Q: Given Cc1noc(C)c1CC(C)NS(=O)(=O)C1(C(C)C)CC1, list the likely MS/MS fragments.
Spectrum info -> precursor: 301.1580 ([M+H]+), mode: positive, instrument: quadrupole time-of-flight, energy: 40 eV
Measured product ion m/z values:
# > 30 %
96.0813, 138.0919
# 5–30 %
79.0548, 80.0502, 81.0581, 94.0658, 95.0736, 155.1184
Collision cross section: 165.5
